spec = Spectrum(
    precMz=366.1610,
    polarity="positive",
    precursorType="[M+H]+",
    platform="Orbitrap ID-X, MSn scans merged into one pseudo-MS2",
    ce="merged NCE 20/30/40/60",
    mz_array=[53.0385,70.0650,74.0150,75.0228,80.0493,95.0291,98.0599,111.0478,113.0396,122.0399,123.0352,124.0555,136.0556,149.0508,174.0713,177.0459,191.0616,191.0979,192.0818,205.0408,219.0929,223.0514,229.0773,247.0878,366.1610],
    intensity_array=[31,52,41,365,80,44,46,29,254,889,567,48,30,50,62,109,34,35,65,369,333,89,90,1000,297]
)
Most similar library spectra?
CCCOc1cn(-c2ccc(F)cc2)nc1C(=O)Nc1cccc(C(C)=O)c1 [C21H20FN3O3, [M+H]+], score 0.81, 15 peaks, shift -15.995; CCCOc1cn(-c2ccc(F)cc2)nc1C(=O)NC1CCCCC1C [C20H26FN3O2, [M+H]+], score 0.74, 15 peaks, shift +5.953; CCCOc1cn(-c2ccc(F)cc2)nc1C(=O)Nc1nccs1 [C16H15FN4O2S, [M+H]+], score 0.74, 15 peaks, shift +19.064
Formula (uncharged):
C21H20FN3O2
What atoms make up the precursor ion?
C21H21FN3O2+
Putative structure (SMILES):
CCCOc1cn(-c2ccc(F)cc2)nc1C(=O)N1CCc2ccccc21
